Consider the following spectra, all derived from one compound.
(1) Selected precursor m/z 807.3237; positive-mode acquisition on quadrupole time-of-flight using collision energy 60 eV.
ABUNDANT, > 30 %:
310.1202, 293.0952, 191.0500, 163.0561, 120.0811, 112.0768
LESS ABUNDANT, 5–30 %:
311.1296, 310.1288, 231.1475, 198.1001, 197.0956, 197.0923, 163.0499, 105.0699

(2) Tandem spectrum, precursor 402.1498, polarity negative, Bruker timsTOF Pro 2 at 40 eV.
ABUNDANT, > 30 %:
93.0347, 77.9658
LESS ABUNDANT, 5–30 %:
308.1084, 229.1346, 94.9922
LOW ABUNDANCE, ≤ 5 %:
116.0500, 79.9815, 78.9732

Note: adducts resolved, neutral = 403.1582 from 807.3237 as [2M+H]+, 403.1571 from 402.1498 as [M-H]-.
1. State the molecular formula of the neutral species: C20H25N3O4S
2. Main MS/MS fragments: from the [M-H]- precursor, 308.1084 C14H18N3O3S-; 229.1346 C14H17N2O-; 94.9922 H3N2O2S-; 93.0347 C6H5O-; 77.9658 NO2S-
3. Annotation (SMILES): NS(=O)(=O)N1CCC(C(=O)NCc2ccccc2COc2ccccc2)CC1
